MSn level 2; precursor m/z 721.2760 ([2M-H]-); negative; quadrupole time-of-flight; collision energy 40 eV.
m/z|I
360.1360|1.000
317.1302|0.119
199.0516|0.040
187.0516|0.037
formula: C21H19N3O3
fragments: 360.1360 C21H18N3O3-, 317.1302 C20H17N2O2-, 199.0516 C11H7N2O2-
smiles: NC(=O)C1CN(C(=O)c2c[nH]c(=O)c3ccccc23)CC1c1ccccc1
